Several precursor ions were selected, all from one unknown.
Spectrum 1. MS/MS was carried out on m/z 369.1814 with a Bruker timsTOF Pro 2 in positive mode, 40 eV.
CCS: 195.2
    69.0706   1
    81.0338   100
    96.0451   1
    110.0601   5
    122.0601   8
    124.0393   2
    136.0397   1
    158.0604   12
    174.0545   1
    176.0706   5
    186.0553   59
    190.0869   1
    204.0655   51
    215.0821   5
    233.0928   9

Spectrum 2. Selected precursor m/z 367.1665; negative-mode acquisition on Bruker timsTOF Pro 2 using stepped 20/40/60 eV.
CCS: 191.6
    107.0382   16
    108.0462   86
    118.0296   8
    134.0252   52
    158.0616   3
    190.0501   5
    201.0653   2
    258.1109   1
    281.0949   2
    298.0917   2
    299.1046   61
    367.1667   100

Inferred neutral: 368.1741 from 369.1814 as [M+H]+, 368.1738 from 367.1665 as [M-H]-
Formula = C21H24N2O4
Fragments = from the [M+H]+ precursor, 233.0928 C12H13N2O3+; 204.0655 C11H10NO3+; 186.0553 C11H8NO2+; 158.0604 C10H8NO+; 81.0338 C5H5O+
Smiles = O=C(Nc1ccccc1OC1CCCC1)C1CC(=O)N(Cc2ccco2)C1
Name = N-[2-(cyclopentyloxy)phenyl]-1-[(furan-2-yl)methyl]-5-oxopyrrolidine-3-carboxamide
